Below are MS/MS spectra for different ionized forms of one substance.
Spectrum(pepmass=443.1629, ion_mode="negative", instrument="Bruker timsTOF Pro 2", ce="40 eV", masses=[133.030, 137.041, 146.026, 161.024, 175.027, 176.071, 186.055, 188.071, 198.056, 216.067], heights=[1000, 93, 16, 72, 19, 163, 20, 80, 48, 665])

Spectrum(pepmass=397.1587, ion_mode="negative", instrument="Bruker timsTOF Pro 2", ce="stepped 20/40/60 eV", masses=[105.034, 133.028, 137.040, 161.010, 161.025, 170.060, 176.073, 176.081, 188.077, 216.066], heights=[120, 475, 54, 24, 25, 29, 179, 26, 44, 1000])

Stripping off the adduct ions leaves 398.1647 from 443.1629 as [M+HCOO]-; 398.1660 from 397.1587 as [M-H]-.
{"formula": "C22H23FN2O4", "fragments": "from the [M-H]- precursor, 216.066 C12H10NO3-, 137.040 C8H6FO-, 133.028 C8H5O2-, 105.034 C7H5O-", "smiles": "O=C(NC1CC1)c1cccc(OCC(=O)N2CCOC(c3ccc(F)cc3)C2)c1"}
